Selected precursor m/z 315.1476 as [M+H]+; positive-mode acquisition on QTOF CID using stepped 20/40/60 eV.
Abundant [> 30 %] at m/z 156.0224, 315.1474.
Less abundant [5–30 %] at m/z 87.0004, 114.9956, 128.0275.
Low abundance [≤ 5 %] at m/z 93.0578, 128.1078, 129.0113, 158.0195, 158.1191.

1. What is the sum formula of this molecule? C15H23ClN2O3
2. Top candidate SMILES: COc1ncc(CN2CC(C)(CO)C(C)(CO)C2)cc1Cl
